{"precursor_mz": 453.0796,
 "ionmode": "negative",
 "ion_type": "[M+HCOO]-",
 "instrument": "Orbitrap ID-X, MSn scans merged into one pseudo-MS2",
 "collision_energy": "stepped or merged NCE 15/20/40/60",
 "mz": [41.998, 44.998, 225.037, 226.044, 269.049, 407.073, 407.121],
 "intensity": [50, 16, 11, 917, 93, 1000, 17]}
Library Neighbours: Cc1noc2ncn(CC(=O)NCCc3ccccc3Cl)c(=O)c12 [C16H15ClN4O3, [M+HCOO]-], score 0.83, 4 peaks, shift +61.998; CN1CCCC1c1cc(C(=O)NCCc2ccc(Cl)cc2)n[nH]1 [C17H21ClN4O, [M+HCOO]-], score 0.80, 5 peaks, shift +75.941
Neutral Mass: 408.0812
Formula: C21H17ClN4OS
Smiles: Nc1c(C(=O)NCCc2ccc(Cl)cc2)sc2nc(-c3ccncc3)ccc12
